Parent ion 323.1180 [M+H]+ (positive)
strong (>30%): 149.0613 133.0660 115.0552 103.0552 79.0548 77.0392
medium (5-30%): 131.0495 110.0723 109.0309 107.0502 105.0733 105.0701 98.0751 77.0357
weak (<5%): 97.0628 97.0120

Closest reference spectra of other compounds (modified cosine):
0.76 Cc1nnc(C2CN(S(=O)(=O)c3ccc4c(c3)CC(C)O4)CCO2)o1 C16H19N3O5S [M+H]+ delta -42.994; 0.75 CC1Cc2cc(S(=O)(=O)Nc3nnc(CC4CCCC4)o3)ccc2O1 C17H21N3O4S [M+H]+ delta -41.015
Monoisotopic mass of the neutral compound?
322.1100
Which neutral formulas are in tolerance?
C14H18N4O3S (+2.4 ppm), C13H23ClN2O3S (-3.3 ppm), C11H22ClF3N2OS (+4.3 ppm), C8H20F2N4O5S (-4.7 ppm), C14H21ClF2N2S (+7.8 ppm); 62 CHNOPSFCl formulas within 10 ppm
Formula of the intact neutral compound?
C14H18N4O3S
Notable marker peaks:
77.0392 = phenyl
What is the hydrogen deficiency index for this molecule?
8
Putative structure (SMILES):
c1(S(=O)(=O)NCCc2ncnn2C)ccc2c(c1)CC(C)O2
MS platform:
Bruker timsTOF Pro 2
Energy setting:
60 eV
CCS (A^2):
177.5
